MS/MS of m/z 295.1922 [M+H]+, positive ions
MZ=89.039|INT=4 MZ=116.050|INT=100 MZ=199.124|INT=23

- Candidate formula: C18H22N4
- Report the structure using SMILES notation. Cc1cc(C)n(CC2CCCN2Cc2cccc(C#N)c2)n1
- MS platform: Bruker timsTOF Pro 2
- CE: 40 eV
- Collision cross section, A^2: 170.0
